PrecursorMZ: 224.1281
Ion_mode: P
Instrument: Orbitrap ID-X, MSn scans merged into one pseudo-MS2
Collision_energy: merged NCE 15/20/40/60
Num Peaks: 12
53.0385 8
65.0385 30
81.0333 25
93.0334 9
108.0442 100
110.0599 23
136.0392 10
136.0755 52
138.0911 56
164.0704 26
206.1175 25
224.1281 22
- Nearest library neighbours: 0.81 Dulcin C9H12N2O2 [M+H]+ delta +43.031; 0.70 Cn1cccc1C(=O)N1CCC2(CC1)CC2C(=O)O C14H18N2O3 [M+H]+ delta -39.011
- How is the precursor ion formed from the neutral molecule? [M+H]+
- Neutral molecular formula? C12H17NO3
- What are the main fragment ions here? 164.0704 C9H10NO2+, 138.0911 C8H12NO+, 136.0755 C8H10NO+, 108.0442 C6H6NO+, 65.0385 C5H5+
- Assign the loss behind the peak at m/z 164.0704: C3H8O
- Name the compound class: Benzene and substituted derivatives / Anilides
- What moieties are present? amide, alcohol, benzene ring
- Proposed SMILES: CC(O)CC(=O)Nc1ccc(OCC)cc1
- Which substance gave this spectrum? Bucetin
